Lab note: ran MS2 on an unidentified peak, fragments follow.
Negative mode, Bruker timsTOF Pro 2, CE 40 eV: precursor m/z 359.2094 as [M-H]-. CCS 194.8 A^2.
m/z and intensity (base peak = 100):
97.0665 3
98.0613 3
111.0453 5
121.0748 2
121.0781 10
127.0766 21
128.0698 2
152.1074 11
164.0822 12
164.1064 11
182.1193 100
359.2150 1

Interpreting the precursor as [M-H]- gives M = 359.2094 + 1.0073, i.e. 360.2167 Da.
Taking C19H28N4O3 from the 29 candidates at 10 ppm (+1.5 ppm error, RDBE 8).
Diagnostic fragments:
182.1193 C10H16NO2-, loss of C9H11N3O
164.1064 C10H14NO-, loss of C9H13N3O2
164.0822 C8H10N3O-, loss of C11H17NO2
152.1074 C9H14NO-, loss of C10H13N3O2
127.0766 C7H11O2-, loss of C12H16N4O
121.0781 C7H9N2-, loss of C12H18N2O3
111.0453 C6H7O2-, loss of C13H20N4O
Interpreted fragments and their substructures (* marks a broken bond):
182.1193 *CC(NC(=O)C1CCOCC1)C(*)C
164.0822 *N(*)C(=O)c1cc(C2CC2)nn1C
121.0781 *c1cc(C2CC2)nn1C
111.0453 *C(=O)C1CCOCC1
So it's C1CC(C(=O)NC2CCN(C(=O)c3cc(C4CC4)nn3C)C2C)CCO1, which fits C19H28N4O3.
Stereochemistry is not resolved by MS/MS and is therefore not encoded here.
